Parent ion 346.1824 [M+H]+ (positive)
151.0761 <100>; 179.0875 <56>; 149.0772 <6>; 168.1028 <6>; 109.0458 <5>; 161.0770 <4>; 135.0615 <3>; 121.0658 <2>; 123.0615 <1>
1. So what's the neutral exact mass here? 345.1740
2. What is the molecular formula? C20H24FNO3
3. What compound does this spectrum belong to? N-[(2,5-dimethoxyphenyl)methyl]-4-(4-fluorophenyl)oxan-4-amine
4. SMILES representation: COc1ccc(OC)c(CNC2(c3ccc(F)cc3)CCOCC2)c1
5. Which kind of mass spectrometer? Bruker timsTOF Pro 2
6. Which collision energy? 20 eV
7. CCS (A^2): 180.4
